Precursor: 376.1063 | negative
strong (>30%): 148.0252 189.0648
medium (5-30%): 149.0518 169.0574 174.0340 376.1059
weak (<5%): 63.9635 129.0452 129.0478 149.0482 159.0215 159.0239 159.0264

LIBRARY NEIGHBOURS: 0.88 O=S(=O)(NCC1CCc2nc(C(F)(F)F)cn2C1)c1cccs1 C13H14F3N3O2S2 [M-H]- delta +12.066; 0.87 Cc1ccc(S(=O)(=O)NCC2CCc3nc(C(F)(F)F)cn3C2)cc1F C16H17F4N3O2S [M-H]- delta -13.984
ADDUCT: [M-H]-
CANDIDATE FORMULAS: C12H21F2NO10 (+0.6 ppm), C14H18F3N5O2S (+0.7 ppm), C13H22F3NO6S (+4.2 ppm); 116 CHNOPSFCl formulas within 10 ppm
FORMULA: C14H18F3N5O2S
SMILES: Cc1nc(S(=O)(=O)NCC2CCc3nc(C(F)(F)F)cn3C2)cn1C
INSTRUMENT: Bruker timsTOF Pro 2
COLLISION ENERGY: 40 eV
CCS: 187.0
